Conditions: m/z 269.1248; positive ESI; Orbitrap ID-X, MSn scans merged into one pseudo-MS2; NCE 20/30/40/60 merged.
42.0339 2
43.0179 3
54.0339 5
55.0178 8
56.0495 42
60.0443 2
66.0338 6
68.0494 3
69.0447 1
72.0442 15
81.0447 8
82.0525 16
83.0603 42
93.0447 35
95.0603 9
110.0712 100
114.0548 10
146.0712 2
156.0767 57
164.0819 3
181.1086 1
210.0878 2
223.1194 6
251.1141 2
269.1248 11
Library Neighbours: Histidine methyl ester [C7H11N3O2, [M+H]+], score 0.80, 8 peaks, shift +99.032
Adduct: [M+H]+
Formula: C11H16N4O4
Precursor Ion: C11H17N4O4+
Fragments: 156.0767 C6H10N3O2+, 110.0712 C5H8N3+, 56.0495 C3H6N+
Class: Hybrid peptides
Smiles: CC(=O)NCCC(=O)NC(Cc1cnc[nH]1)C(=O)O
Name: Acetylcarnosine
